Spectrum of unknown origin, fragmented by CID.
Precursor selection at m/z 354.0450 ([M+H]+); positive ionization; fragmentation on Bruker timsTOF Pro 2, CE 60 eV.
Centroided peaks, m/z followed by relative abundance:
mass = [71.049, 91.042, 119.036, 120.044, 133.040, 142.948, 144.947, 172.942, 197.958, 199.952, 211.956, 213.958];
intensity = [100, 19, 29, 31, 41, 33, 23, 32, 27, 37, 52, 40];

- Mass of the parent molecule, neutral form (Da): 353.0375
- Molecular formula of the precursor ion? C14H17BrN3O3+
- What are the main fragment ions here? 211.956 C7H5BrN2O+; 142.948 C5H4Br+; 133.040 C7H5N2O+; 71.049 C4H7O+
- Determine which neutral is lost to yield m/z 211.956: C7H12NO2
- Chemical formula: C14H16BrN3O3
- Substructures: methoxy, primary amine, benzene ring, aryl bromide
- Proposed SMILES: O1CCC(CN)C1c1nc(-c2cc(Br)ccc2OC)no1
